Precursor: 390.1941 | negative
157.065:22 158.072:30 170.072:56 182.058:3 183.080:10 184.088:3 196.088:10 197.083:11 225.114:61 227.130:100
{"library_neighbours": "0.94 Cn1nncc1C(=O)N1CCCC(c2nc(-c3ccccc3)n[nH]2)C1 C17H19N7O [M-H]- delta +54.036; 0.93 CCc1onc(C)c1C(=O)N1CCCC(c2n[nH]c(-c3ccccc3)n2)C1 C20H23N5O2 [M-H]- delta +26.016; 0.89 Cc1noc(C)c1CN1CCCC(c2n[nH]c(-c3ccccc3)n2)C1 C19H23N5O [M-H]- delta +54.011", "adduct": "[M-H]-", "formula": "C22H25N5O2", "fragments": "227.130 C13H15N4-, 225.114 C13H13N4-, 170.072 C10H8N3-", "smiles": "o1cc(C(=O)N2CCCC(c3n[nH]c(-c4ccccc4)n3)C2)nc1C1CCCC1", "instrument": "Bruker timsTOF Pro 2", "collision_energy": "60 eV", "ccs": "199.7"}
